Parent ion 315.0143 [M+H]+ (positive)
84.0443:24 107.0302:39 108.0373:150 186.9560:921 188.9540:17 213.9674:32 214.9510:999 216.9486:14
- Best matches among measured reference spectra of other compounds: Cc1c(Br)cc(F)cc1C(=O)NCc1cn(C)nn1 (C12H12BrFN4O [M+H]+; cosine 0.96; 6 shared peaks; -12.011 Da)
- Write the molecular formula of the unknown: C12H12BrFN2O2
- Index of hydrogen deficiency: 7
- Structural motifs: amide, lactam, benzene ring, aryl fluoride, aryl bromide
- Propose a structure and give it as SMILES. Cc1c(Br)cc(F)cc1C(=O)NC1CCNC1=O
- Identify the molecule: 3-bromo-5-fluoro-2-methyl-N-[(3S)-2-oxopyrrolidin-3-yl]benzamide
- Which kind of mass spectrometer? Bruker timsTOF Pro 2
- Energy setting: 40 eV
- CCS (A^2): 162.5
